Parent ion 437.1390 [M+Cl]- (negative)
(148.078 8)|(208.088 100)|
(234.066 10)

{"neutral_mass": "402.1692", "formula": "C23H22N4O3", "groups": "amide, imide, benzene ring, imidazole", "smiles": "C1CCCC2C(=O)N(CC(=O)Nc3ccccc3-c3nc4ccccc4[nH]3)C(=O)C12", "instrument": "Bruker timsTOF Pro 2", "collision_energy": "60 eV", "ccs": "206.3"}
